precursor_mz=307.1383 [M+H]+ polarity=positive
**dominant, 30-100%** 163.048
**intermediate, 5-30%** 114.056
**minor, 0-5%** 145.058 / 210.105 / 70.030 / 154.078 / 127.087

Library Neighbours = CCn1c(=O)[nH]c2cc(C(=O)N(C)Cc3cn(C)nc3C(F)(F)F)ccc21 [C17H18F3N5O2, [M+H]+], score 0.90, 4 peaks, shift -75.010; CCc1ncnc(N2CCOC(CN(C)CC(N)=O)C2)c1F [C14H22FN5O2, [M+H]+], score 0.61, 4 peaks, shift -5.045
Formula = C12H17F3N4O2
Fragments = 163.048 C6H6F3N2+; 114.056 C5H8NO2+
Smiles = CN(Cc1cn(C)nc1C(F)(F)F)C(=O)N1CCOCC1
Instrument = Bruker timsTOF Pro 2
Collision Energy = 40 eV
Ccs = 161.5
